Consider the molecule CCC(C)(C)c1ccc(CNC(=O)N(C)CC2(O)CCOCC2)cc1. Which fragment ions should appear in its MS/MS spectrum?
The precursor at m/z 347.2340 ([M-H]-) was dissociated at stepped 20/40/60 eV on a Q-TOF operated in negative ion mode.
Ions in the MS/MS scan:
abundant (30-100%): 144.1025	347.2344 | less abundant (5-30%): 86.0615	126.0921	174.1284	202.1238	247.1823 | low abundance (0-5%): 142.0868
Ion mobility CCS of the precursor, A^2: 197.6
